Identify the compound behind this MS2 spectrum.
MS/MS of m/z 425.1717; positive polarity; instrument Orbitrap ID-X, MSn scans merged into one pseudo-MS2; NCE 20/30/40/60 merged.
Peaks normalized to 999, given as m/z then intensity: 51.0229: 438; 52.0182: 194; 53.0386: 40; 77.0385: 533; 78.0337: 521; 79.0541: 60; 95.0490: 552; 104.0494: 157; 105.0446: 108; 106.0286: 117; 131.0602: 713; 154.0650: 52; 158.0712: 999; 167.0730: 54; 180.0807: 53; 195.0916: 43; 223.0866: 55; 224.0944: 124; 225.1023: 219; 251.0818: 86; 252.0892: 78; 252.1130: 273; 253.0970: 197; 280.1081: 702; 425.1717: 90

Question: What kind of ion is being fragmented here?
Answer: [M+H]+
Question: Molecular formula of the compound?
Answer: C24H20N6O2
Question: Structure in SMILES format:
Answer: Cc1ccc(-c2cc(C(=O)NCc3nncn3-c3ccccc3)c3c(C)noc3n2)cc1
